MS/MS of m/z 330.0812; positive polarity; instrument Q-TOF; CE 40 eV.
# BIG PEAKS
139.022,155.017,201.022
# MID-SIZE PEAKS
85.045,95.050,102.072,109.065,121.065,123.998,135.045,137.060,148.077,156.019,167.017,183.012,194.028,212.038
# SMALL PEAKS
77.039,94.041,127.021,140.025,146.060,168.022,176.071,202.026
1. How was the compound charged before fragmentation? [M+H]+
2. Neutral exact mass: 329.0733
3. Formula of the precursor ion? C14H17FNO5S+
4. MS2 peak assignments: 201.022 C8H9O4S+, 155.017 C7H7O2S+, 121.065 C8H9O+
5. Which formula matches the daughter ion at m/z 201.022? C8H9O4S+
6. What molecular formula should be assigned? C14H16FNO5S
7. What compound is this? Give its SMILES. COc1ccc(S(=O)(=O)N2CCC=C(F)C2)c(CC(=O)O)c1
